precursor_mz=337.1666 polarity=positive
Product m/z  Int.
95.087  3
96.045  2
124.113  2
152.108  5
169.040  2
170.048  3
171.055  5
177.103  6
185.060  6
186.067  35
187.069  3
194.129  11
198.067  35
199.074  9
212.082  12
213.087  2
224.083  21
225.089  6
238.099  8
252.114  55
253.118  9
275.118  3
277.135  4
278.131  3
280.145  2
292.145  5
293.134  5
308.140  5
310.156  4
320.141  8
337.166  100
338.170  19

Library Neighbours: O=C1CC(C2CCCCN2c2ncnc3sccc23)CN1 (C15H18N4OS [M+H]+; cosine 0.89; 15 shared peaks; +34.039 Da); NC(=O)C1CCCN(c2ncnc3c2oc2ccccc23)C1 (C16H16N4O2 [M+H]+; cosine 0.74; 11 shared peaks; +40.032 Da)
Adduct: [M+H]+
Candidate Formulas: C11H22ClFN8O (+1.2 ppm), C19H20N4O2 (+2.1 ppm), C15H25FO7 (+2.7 ppm), C17H30Cl2O2 (-8.8 ppm); 44 CHNOPSFCl formulas within 10 ppm
Formula: C19H20N4O2
Fragments: 252.114 C15H14N3O+; 224.083 C13H10N3O+; 212.082 C12H10N3O+; 198.067 C11H8N3O+; 186.067 C10H8N3O+
Rdbe: 12
Smiles: O=C1CC(C2CCCCN2c2ncnc3c2oc2ccccc23)CN1
Instrument: Bruker timsTOF Pro 2
Collision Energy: 40 eV
Ccs: 177.8
